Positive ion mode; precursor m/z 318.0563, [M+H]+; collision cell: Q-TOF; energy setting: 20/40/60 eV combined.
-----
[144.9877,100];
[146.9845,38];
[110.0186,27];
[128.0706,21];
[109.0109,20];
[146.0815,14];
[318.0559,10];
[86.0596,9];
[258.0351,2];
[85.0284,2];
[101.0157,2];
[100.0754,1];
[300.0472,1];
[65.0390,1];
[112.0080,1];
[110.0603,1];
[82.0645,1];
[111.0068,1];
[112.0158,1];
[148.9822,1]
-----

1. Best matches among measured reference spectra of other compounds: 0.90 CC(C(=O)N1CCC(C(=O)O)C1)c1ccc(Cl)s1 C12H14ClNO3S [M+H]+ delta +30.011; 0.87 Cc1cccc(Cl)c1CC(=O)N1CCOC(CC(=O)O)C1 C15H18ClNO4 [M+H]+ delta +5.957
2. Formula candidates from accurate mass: C13H16ClNO4S (+0.5 ppm), C10H17ClFNO5S (-3.1 ppm), C14H12ClN5S (-3.7 ppm), C7H17ClN5O3PS (+3.8 ppm), C14H11N3O4S (+6.3 ppm); 71 CHNOPSFCl formulas within 10 ppm
3. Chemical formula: C13H16ClNO4S
4. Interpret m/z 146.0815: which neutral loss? C7H5ClOS
5. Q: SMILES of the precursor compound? CC(C(=O)N1CCOC(CC(=O)O)C1)c1ccc(Cl)s1
